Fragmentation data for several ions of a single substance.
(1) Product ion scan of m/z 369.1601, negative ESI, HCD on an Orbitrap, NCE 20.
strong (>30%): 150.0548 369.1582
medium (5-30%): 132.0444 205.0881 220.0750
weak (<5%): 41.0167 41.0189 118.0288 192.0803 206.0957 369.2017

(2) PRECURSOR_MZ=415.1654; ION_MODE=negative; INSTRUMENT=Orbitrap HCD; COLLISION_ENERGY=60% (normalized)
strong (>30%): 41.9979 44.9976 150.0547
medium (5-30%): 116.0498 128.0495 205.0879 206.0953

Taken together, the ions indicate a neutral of 370.1674 from 369.1601 as [M-H]-, 370.1672 from 415.1654 as [M+HCOO]-.
FORMULA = C24H22N2O2
FRAGMENTS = from the [M-H]- precursor, 220.0750 C15H10NO-; 206.0957 C15H12N-; 205.0881 C15H11N-; 150.0548 C8H8NO2-; 132.0444 C8H6NO-
SMILES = COc1ccc(C(=O)NCC(c2ccccc2)c2c[nH]c3ccccc23)cc1
